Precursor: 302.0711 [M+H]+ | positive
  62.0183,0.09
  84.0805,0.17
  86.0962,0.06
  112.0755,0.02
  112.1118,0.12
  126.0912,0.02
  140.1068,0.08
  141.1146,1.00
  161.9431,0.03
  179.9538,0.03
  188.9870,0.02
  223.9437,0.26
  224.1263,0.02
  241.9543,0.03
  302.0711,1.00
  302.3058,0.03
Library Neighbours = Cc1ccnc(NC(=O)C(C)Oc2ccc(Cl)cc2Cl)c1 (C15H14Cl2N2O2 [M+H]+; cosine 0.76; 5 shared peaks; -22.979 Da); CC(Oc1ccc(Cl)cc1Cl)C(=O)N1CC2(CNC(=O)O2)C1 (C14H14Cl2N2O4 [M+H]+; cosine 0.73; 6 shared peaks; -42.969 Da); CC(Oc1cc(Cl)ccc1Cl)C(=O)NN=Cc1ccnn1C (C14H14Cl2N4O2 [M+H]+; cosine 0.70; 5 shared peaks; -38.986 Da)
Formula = C14H17Cl2NO2
Instrument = Orbitrap ID-X
Collision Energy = NCE 20%
